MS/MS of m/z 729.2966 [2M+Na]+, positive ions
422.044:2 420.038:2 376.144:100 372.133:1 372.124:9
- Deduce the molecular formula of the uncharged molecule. C20H20FN3O2
- Which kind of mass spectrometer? Bruker timsTOF Pro 2
- CE: 20 eV
- CCS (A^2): 265.7
